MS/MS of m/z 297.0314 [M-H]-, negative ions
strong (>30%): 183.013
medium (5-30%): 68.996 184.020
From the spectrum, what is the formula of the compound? C12H12Cl2N4O
Formula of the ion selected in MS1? C12H11Cl2N4O-
Which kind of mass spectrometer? Orbitrap ID-X
Collision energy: 60% (normalized)
